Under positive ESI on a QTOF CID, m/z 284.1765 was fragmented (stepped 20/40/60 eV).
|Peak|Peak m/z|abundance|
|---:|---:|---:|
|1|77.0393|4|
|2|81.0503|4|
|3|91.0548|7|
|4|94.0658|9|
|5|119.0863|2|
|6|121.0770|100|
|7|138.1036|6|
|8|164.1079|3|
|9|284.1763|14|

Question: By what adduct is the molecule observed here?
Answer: [M+H]+
Question: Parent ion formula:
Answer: C17H22N3O+
Question: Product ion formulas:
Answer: 121.0770 C7H9N2+; 94.0658 C6H8N+; 91.0548 C7H7+
Question: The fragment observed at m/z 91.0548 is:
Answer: C7H7+
Question: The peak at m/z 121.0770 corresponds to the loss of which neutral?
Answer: C10H13NO
Question: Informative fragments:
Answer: 91.0548 = benzyl/tropylium; 77.0393 = phenyl
Question: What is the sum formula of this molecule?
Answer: C17H21N3O
Question: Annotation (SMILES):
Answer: c1ccc(C(CC)C(=O)NC2CCc3cn[nH]c3C2)cc1
